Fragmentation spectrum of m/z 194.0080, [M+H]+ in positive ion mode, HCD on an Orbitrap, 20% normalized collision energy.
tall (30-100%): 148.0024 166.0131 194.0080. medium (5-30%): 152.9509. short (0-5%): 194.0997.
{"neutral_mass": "193.0009", "candidate_formulas": "C6H5F2NO2S (-0.9 ppm), C8H3NO5 (-2.1 ppm), C9H4FNOS (+5.0 ppm)", "formula": "C6H5F2NO2S", "precursor_ion": "C6H6F2NO2S+", "fragments": "166.0131 C5H6F2NOS+; 148.0024 C5H4F2NS+", "neutral_losses": "CO (carbon monoxide) to 166.0131, CH2O2 (formic acid (or H2O + CO)) to 148.0024", "smiles": "c1(C)csc(C(F)(F)C(=O)O)n1"}
